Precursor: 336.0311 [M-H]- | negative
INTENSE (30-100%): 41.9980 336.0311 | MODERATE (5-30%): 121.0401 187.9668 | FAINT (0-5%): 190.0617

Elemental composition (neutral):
C15H13Cl2N3O2
Which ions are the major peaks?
187.9668 C7H4Cl2NO-, 121.0401 C6H5N2O-, 41.9980 CNO-
Telltale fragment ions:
41.9980 = cyanate
Canonical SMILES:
O=C(NCCNC(=O)c1ccc(Cl)c(Cl)c1)c1ccncc1
Instrument:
Orbitrap ID-X
Energy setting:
NCE 20/45/60 merged
